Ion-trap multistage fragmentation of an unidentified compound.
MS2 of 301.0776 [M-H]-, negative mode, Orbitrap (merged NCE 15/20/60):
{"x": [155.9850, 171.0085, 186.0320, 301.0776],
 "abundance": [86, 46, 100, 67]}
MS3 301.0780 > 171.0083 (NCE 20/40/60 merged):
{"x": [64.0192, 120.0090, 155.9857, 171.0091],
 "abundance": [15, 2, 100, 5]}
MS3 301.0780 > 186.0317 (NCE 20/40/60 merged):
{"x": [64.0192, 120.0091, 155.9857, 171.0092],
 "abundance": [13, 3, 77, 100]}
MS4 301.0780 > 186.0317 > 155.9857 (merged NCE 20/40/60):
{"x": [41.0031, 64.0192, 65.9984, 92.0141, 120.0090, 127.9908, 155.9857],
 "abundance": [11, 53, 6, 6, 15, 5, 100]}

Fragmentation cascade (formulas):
C13H18ClN2O2S- -(C6H12NS)-> C7H6ClNO2-
C13H18ClN2O2S- -(C5H9NS)-> C8H9ClNO2- -(C2H6)-> C6H3ClNO2-
1. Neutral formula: C13H19ClN2O2S
2. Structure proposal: COc1cc(NC(=S)NCC(C)C)c(OC)cc1Cl
3. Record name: 1-(4-chloro-2,5-dimethoxyphenyl)-3-(2-methylpropyl)thiourea
